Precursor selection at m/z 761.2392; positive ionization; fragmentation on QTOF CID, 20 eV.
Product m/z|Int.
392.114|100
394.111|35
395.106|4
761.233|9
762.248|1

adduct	[2M+Na]+
formula	C20H20ClN3O2
